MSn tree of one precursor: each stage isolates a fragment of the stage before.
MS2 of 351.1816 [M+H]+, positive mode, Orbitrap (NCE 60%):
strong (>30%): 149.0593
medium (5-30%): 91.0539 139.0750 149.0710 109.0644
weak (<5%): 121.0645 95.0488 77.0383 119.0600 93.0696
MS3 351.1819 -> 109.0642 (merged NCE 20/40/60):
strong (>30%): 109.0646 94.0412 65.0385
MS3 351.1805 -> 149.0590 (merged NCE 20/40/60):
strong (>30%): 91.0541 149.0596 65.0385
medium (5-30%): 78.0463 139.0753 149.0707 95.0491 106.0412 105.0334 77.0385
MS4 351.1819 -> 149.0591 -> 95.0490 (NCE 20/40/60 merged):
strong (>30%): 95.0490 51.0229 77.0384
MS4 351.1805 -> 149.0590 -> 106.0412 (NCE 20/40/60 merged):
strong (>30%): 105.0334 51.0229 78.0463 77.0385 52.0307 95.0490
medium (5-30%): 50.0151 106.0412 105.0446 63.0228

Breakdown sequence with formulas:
C20H23N4O2+ -(C13H14N4O)-> C7H9O+
C20H23N4O2+ -(C11H14N4)-> C9H9O2+ -(C3H2O)-> C6H7O+
C20H23N4O2+ -(C11H14N4)-> C9H9O2+ -(C2H3O)-> C7H6O+
{"formula": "C20H22N4O2", "smiles": "COc1cc(C(=O)N2CCC(c3nc4cccnc4n3C)C2)ccc1C", "name": "1-(3-METHOXY-4-METHYLBENZOYL)-3-{3-METHYL-3H-IMIDAZO[4,5-B]PYRIDIN-2-YL}PYRROLIDINE"}
